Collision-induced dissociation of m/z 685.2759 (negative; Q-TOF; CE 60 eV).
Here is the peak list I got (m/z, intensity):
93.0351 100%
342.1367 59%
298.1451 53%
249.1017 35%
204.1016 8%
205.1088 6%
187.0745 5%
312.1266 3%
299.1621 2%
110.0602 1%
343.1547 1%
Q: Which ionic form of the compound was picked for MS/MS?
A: [2M-H]-
Q: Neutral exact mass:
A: 343.1420
Q: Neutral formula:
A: C19H21NO5
Q: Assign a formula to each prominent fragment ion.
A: 342.1367 C19H20NO5-, 312.1266 C18H18NO4-, 298.1451 C18H20NO3-, 204.1016 C12H14NO2-, 187.0745 C12H11O2-, 93.0351 C6H5O-
Q: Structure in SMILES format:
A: c1cccc(OCc2cc(C(=O)N3CCC(C)(C(=O)O)C3)oc2C)c1
